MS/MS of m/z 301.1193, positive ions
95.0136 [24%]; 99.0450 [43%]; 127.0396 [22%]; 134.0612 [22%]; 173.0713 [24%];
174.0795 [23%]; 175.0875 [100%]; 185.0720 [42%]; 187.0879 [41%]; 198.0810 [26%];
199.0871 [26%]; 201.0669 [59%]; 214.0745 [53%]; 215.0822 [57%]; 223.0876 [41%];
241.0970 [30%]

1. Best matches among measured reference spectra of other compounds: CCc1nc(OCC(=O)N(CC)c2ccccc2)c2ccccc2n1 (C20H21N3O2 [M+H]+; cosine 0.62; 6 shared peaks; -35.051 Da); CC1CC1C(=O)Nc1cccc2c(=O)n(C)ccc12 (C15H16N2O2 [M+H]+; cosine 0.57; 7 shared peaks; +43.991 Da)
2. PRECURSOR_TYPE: [M+H]+
3. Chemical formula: C16H16N2O4
4. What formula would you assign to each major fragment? 223.0876 C14H11N2O+; 215.0822 C12H11N2O2+; 214.0745 C12H10N2O2+; 201.0669 C11H9N2O2+; 187.0879 C11H11N2O+; 185.0720 C11H9N2O+; 175.0875 C10H11N2O+; 99.0450 C5H7O2+
5. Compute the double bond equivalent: 10
6. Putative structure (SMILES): O(C)C(=O)C1CC1C(=O)Nc1cccc2c(=O)n(C)ccc12
7. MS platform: Bruker timsTOF Pro 2
8. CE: 40 eV
9. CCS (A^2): 176.6
